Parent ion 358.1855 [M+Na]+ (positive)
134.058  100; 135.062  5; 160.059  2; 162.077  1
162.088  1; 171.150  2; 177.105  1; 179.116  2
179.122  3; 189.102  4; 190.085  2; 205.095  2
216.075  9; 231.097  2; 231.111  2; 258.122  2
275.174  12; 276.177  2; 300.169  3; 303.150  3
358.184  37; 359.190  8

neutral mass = 335.1957
formula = C16H25N5O3
groups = amide, lactam
smiles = CCC1(CC)CNC(=O)C1NC(=O)c1cn(C2CCOCC2)nn1
instrument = Bruker timsTOF Pro 2
collision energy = 40 eV
ccs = 197.8
